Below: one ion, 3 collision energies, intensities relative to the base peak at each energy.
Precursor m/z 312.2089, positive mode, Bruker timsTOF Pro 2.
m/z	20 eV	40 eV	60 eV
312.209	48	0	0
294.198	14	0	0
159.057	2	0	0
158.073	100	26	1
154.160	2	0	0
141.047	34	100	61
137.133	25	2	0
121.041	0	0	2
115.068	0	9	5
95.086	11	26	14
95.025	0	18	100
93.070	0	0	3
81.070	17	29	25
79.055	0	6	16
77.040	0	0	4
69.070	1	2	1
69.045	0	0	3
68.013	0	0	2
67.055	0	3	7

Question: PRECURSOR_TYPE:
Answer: [M+H]+
Question: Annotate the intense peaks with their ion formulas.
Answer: 294.198 C16H25FN3O+, 158.073 C6H9FN3O+, 141.047 C6H6FN2O+, 137.133 C10H17+, 95.086 C7H11+, 81.070 C6H9+, 79.055 C6H7+
Question: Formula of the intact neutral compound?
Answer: C16H26FN3O2
Question: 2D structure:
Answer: CC(C)C(NC(=O)c1cnn(CCF)c1)C1(CO)CCCC1
